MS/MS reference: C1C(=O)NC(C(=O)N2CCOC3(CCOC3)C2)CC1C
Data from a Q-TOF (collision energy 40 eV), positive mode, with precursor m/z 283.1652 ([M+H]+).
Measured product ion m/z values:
ms2 = {69.035: 67, 74.061: 16, 83.050: 40, 112.077: 100, 114.092: 5, 144.103: 30}
